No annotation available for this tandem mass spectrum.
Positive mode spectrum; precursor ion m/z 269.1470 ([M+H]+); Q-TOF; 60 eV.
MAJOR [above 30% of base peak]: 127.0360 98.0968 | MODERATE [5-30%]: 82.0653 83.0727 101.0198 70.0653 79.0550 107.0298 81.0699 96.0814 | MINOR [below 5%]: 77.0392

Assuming [M+H]+, what neutral mass results? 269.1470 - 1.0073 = 268.1397 Da.
Taking C14H18F2N2O from the 17 candidates at 10 ppm (+3.7 ppm error, RDBE 6).
Diagnostic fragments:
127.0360 C7H5F2+, loss of C7H14N2O
98.0968 C6H12N+, loss of C8H7F2NO
96.0814 C6H10N+, loss of C8H9F2NO
83.0727 C5H9N+, loss of C9H10F2NO
82.0653 C5H8N+, loss of C9H11F2NO
81.0699 C6H9+, loss of C8H10F2N2O
70.0653 C4H8N+, loss of C10H11F2NO
Substructures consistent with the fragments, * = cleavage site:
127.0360 *Cc1c(F)cccc1F
98.0968 *C1CCCNC1C
96.0814 *C1CCCNC1C
83.0727 *C1CCCNC1*
It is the C14H18F2N2O compound drawn as CC1NCCCC1NC(=O)Cc1c(F)cccc1F.
